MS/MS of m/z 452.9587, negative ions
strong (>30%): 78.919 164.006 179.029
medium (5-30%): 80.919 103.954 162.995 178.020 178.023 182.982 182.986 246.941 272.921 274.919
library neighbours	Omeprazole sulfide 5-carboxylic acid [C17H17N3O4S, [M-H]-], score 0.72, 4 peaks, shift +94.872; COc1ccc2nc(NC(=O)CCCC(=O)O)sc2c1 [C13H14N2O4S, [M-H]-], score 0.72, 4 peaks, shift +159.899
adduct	[M-H]-
neutral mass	453.9657
formula	C17H15BrN2O4S2
rdbe	11
groups	amide; sulfone; methoxy; benzene ring; thiazole; aryl bromide
smiles	COc1ccc2nc(NC(=O)CS(=O)(=O)Cc3cccc(Br)c3)sc2c1
instrument	Bruker timsTOF Pro 2
collision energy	40 eV
ccs	197.9
